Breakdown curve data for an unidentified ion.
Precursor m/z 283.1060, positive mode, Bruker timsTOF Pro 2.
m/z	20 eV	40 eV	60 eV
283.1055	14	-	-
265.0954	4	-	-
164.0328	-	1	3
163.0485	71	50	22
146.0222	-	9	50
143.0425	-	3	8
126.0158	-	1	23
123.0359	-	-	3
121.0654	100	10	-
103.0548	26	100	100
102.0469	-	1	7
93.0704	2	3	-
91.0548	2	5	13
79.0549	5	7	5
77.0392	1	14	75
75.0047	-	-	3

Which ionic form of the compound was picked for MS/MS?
[M+H]+
What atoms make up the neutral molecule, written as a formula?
C14H13F3N2O
Putative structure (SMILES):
OCC(Nc1ccc(C(F)(F)F)cn1)c1ccccc1
